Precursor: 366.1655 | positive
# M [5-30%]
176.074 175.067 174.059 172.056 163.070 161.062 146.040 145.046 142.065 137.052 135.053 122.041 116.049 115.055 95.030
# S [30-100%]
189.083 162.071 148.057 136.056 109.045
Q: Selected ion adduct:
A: [M+H]+
Q: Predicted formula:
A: C18H24FN3O2S
Q: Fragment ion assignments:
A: 189.083 C11H10FN2+, 176.074 C7H14NO2S+, 175.067 C10H8FN2+, 174.059 C7H12NO2S+, 161.062 C7H13O2S+, 146.040 C9H5FN+, 109.045 C7H6F+, 95.030 C6H4F+
Q: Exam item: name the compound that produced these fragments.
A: 1-cyclohexyl-N-{2-[1-(4-fluorophenyl)-1H-pyrazol-3-yl]ethyl}methanesulfonamide
Q: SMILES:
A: O=S(=O)(CC1CCCCC1)NCCc1ccn(-c2ccc(F)cc2)n1
Q: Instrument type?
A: Bruker timsTOF Pro 2
Q: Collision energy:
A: 60 eV
Q: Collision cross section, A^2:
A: 188.3
